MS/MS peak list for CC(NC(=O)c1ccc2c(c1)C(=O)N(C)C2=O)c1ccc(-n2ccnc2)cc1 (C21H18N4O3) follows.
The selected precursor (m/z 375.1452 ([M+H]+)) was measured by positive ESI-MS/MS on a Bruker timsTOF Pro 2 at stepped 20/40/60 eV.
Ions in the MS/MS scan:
118.065 3 C8H8N+
130.066 2 C9H8N+
144.074 8
145.076 8 C9H9N2+
156.069 4 C10H8N2+
171.092 48 C11H11N2+
172.089 60 C10H10N3+
375.146 100 C21H19N4O3+
CCS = 204.2
